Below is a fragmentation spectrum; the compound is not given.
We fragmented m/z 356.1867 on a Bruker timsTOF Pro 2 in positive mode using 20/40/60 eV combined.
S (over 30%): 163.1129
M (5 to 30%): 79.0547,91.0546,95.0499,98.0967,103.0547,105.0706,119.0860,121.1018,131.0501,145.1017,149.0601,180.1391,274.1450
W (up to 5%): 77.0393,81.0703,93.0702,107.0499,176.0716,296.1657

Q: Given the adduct [M+H]+, what is the neutral mass? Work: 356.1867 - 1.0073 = 355.1794 Da.
Only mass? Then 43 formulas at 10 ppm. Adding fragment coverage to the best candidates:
C14H25N7O2S +1.1 ppm, 100%
C21H25NO4 +3.0 ppm, 100%
C16H26ClN5O2 +5.4 ppm, 100%
C15H26N5O3P +5.9 ppm, 100%
C16H23F2N5O2 -7.2 ppm, 100%
Tie-break: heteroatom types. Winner C21H25NO4 (+3.0 ppm, RDBE 10); runner-up C14H25N7O2S needs more element kinds.
Fragment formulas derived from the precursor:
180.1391 C11H18NO+, loss of C10H8O3
163.1129 C11H15O+, loss of C10H11NO3
105.0706 C8H9+, loss of C13H17NO4
98.0967 C6H12N+, loss of C15H14O4
95.0499 C6H7O+, loss of C15H19NO3
Cleavage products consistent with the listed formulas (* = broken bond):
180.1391 *N1CCCCCC1c1ccc(C)o1
163.1129 *CCCCCC(*)c1ccc(C)o1
105.0706 *CCc1ccc(*)cc1
98.0967 *C1CCCCCN1*
Structure: Cc1ccc(C2CCCCCN2C(=O)CCc2ccc(C(=O)O)cc2)o1 (C21H25NO4).
